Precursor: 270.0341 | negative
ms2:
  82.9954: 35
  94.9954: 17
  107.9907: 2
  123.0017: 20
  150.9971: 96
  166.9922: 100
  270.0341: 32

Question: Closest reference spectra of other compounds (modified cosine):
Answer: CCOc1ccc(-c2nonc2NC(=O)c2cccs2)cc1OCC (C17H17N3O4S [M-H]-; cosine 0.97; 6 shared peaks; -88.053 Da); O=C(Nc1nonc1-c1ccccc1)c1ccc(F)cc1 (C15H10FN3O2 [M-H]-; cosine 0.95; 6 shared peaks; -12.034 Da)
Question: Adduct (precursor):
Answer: [M-H]-
Question: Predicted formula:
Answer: C13H9N3O2S
Question: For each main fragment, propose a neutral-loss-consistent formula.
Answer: 94.9954 C5H3S-, 82.9954 C4H3S-
Question: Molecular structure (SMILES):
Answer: O=C(Nc1nonc1-c1ccccc1)c1cccs1
Question: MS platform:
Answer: Bruker timsTOF Pro 2
Question: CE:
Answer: stepped 20/40/60 eV
Question: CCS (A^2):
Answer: 168.1
